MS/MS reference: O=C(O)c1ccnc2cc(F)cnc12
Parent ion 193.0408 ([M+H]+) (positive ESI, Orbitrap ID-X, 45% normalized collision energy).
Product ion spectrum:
intense [over 30%]	165.046 [C8H6FN2O+],147.035 [C8H4FN2+]
moderate [5 to 30%]	193.041 [C9H6FN2O2+],138.035,128.051,120.024,110.040
